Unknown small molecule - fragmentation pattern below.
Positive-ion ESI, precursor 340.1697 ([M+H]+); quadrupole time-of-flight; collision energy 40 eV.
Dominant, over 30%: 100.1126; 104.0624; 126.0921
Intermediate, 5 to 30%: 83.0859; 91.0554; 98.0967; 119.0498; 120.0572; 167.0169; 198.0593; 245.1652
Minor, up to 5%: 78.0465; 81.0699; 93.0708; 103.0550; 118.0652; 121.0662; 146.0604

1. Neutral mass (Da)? 339.1617
2. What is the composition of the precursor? C16H26N3O3S+
3. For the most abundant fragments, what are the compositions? 126.0921 C7H12NO+; 104.0624 C8H8+; 100.1126 C6H14N+; 98.0967 C6H12N+; 83.0859 C6H11+
4. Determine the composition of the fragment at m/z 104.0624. C8H8+
5. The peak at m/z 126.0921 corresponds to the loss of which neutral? C9H14N2O2S
6. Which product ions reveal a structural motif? 91.0554 = benzyl/tropylium
7. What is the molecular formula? C16H25N3O3S
8. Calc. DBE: 6
9. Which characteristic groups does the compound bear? sulfonamide, urea, benzene ring
10. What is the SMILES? CNS(=O)(=O)Cc1ccc(CNC(=O)N2CCCCCC2)cc1
